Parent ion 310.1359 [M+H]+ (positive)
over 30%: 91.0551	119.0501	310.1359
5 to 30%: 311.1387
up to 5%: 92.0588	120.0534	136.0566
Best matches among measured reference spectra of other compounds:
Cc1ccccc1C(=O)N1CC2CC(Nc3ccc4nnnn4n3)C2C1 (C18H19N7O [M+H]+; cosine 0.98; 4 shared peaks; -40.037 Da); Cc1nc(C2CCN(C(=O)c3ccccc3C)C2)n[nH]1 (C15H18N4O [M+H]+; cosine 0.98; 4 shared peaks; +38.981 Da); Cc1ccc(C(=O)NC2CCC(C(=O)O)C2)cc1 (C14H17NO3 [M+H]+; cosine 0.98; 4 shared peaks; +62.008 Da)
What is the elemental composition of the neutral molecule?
C18H16FN3O
Double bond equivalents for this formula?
12
SMILES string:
n1cc(NC(=O)c2ccccc2C)c(C)n1-c1ccccc1F
Which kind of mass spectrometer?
Bruker timsTOF Pro 2
Energy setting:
20/40/60 eV combined
Collision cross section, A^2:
177.4
